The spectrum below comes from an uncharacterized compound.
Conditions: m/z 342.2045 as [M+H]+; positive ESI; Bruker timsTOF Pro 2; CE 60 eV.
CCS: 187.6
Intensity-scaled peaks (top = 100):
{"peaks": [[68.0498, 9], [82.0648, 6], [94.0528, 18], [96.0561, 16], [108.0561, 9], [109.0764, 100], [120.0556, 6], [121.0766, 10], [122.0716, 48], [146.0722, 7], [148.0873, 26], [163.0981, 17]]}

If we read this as [M+H]+, the neutral should be 342.2045 - 1.0073 = 341.1972 Da.
My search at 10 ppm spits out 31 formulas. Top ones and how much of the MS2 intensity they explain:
C14H24FN7O2 -1.0 ppm, 100%
C17H23N7O +2.4 ppm, 100%
C15H28N5O2P -2.5 ppm, 100%
Coverage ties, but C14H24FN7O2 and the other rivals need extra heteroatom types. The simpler C17H23N7O is right (+2.4 ppm; RDBE 10).
Fragment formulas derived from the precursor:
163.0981 C8H11N4+, loss of C9H13N3O
148.0873 C8H10N3+, loss of C9H14N4O
122.0716 C6H8N3+, loss of C11H16N4O
121.0766 C7H9N2+, loss of C10H15N5O
109.0764 C6H9N2+, loss of C11H15N5O
96.0561 C4H6N3+, loss of C13H18N4O
94.0528 C5H6N2+, loss of C12H18N5O
Fragment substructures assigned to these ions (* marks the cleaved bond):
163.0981 *N1CCN(c2ncccn2)CC1
148.0873 *CN1CCc2c(ncn2C)C1
121.0766 *CCc1c(C*)ncn1C
96.0561 *N(*)c1ncccn1
Best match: 2-{1-methyl-1H,4H,5H,6H,7H-imidazo[4,5-c]pyridin-5-yl}-1-[4-(pyrimidin-2-yl)piperazin-1-yl]ethan-1-one (C17H23N7O), SMILES Cn1cnc2c1CCN(CC(=O)N1CCN(c3ncccn3)CC1)C2
